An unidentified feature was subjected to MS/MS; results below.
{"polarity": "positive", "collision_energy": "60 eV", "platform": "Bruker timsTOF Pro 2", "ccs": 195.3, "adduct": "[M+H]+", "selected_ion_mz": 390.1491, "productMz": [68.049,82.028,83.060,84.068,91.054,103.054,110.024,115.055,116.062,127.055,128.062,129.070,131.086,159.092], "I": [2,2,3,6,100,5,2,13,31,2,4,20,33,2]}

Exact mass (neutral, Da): 389.1409. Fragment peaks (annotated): 131.086 C10H11+, 129.070 C10H9+, 116.062 C9H8+, 115.055 C9H7+, 91.054 C7H7+. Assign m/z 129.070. C10H9+. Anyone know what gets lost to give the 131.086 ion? C9H13N3O4S. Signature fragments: 91.054 = benzyl/tropylium. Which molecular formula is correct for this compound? C19H23N3O4S. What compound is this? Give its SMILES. Cc1cc(C(=O)N2CCN(S(=O)(=O)c3ccc4c(c3)CCCC4)CC2)on1.
